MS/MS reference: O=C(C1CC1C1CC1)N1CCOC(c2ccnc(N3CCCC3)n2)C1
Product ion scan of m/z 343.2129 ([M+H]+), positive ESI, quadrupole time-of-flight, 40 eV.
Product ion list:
msms = {79.0547: (13, "C6H7+"), 81.0705: (30, "C6H9+"), 111.0684: 11, 150.0669: (20, "C7H8N3O+"), 152.1076: (41, "C9H14NO+"), 164.1187: (15, "C9H14N3+"), 192.1136: (100, "C10H14N3O+"), 235.1563: (39, "C12H19N4O+")}
Collision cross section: 187.5
